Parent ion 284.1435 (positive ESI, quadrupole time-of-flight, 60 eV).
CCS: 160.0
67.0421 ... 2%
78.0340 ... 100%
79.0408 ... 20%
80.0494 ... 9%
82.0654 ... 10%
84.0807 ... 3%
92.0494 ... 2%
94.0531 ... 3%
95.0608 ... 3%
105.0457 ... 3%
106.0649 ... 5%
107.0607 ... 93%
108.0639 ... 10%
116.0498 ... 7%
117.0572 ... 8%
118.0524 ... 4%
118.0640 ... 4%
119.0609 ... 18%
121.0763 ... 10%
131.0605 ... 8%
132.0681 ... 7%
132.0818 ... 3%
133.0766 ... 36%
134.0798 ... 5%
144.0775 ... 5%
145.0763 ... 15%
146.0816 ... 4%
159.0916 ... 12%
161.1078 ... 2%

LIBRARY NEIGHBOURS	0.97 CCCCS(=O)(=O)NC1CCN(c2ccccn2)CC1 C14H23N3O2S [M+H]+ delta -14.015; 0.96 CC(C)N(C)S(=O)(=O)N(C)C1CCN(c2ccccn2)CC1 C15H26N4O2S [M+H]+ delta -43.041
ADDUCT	[M+H]+
NEUTRAL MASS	283.1354
CANDIDATE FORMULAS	C10H22FN3O3S (-1.3 ppm), C11H15F2N7 (+1.8 ppm), C13H21N3O2S (+2.7 ppm), C12H26ClNO2S (-3.7 ppm), C9H21N3O7 (-6.1 ppm); 19 CHNOPSFCl formulas within 10 ppm
FORMULA	C13H21N3O2S
NAME	N-ethyl-N-[1-(pyridin-2-yl)piperidin-4-yl]methanesulfonamide
SMILES	CCN(C1CCN(c2ccccn2)CC1)S(C)(=O)=O
